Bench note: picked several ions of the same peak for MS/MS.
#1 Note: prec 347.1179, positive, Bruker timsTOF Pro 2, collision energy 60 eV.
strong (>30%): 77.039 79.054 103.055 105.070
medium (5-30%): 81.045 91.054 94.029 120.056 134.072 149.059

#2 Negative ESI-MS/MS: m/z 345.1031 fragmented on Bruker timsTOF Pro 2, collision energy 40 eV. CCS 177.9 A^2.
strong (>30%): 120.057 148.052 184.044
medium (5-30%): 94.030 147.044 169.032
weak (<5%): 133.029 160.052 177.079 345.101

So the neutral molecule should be 346.1106 from 347.1179 as [M+H]+; 346.1104 from 345.1031 as [M-H]-.
- Elemental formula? C16H18N4O3S
- What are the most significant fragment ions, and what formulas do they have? from the [M+H]+ precursor, 134.072 C7H8N3+; 105.070 C8H9+; 103.055 C8H7+; 91.054 C7H7+; 77.039 C6H5+
- Structure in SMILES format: c1(-c2nnc(CCNS(=O)(=O)c3cc(C)ccc3C)[nH]2)ccco1
